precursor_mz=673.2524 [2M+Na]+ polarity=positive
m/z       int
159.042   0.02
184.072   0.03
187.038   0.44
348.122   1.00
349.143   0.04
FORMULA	C19H19NO4
FRAGMENTS	187.038 C9H8NaO3+; 184.072 C10H11NNaO+
GROUPS	carboxylic acid; amide; methoxy; benzene ring
SMILES	COc1ccc(C(NC(=O)c2ccc3c(c2)CCC3)C(=O)O)cc1
NAME	2-[(2,3-dihydro-1H-inden-5-yl)formamido]-2-(4-methoxyphenyl)acetic acid
INSTRUMENT	Bruker timsTOF Pro 2
COLLISION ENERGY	20/40/60 eV combined
CCS	266.7
